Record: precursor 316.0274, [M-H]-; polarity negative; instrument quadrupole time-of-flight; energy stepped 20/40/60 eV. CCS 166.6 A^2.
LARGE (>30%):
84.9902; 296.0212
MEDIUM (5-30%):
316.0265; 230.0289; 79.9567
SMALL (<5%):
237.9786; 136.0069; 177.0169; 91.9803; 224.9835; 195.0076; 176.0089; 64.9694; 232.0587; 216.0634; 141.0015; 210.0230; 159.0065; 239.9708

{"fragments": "296.0212 C10H9F3NO4S-, 230.0289 C9H9FNO3S-, 84.9902 CF3O-", "neutral_losses": "FH (hydrogen fluoride) to 296.0212", "formula": "C10H11F4NO4S", "smiles": "C(C)(O)CNS(=O)(=O)c1c(F)cccc1OC(F)(F)F"}
